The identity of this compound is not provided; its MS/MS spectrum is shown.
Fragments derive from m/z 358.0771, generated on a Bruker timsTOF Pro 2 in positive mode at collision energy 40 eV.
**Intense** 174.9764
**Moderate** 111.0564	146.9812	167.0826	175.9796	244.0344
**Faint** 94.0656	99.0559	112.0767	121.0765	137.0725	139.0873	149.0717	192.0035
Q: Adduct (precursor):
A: [M+H]+
Q: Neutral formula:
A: C15H14ClF2N3O3
Q: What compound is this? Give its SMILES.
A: Cn1cc(OC2COCC2NC(=O)c2cc(F)c(Cl)cc2F)cn1
